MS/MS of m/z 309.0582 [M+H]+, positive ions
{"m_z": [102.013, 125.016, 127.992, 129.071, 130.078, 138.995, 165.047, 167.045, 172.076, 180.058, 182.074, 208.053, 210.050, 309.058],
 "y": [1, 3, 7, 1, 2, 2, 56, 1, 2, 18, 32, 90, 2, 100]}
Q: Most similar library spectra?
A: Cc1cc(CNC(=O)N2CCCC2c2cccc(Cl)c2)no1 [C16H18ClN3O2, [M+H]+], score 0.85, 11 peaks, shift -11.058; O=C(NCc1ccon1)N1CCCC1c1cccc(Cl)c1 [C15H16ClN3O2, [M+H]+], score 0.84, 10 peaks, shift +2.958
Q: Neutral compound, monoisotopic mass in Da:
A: 308.0499
Q: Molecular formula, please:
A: C13H13ClN4OS
Q: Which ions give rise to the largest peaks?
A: 208.053 C11H11ClNO+; 182.074 C10H13ClN+; 180.058 C10H11ClN+; 165.047 C10H10Cl+; 127.992 C3H2N3OS+; 125.016 C7H6Cl+
Q: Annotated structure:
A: O=C(Nc1cnns1)N1CCCC1c1ccccc1Cl
Q: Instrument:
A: Bruker timsTOF Pro 2
Q: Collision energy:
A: 20 eV
Q: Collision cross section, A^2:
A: 165.8
